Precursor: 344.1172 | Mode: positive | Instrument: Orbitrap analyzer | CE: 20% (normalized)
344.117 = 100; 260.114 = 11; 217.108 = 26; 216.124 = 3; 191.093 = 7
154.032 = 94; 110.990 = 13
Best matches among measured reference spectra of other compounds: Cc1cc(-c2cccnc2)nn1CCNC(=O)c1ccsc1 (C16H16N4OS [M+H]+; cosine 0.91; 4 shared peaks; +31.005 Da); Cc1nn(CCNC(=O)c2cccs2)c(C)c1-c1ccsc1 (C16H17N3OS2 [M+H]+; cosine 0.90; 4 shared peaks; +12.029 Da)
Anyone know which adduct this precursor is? [M+H]+
Molecule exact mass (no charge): 343.1103
Give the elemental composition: C16H17N5O2S
Annotate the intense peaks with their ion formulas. 217.108 C11H13N4O+, 154.032 C7H8NOS+, 110.990 C5H3OS+
Unsaturation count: 11
Molecular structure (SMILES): Cc1cc(C)n(-c2ccc(=O)n(CCNC(=O)c3cccs3)n2)n1
